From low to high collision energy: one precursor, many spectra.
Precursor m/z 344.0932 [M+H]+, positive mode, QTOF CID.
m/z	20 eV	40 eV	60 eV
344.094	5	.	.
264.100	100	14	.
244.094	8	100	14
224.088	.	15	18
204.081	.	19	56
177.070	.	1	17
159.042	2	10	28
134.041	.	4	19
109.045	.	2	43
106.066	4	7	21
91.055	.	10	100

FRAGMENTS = 264.100 C15H13F3N+, 224.088 C15H11FN+, 177.070 C14H9+, 159.042 C8H6F3+, 109.045 C7H6F+
FORMULA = C16H16F3NO2S
SMILES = CS(=O)(=O)Cc1ccccc1NCc1ccccc1C(F)(F)F
NAME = 2-(methanesulfonylmethyl)-N-{[2-(trifluoromethyl)phenyl]methyl}aniline
